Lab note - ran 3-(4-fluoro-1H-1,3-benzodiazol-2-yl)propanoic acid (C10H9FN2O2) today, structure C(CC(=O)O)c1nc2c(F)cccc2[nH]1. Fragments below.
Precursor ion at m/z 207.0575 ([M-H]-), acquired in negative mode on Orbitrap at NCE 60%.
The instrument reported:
{"mz": [135.0359, 148.0436, 161.0514, 163.0670, 180.0333],
 "intensity": [4, 100, 19, 8, 7]}
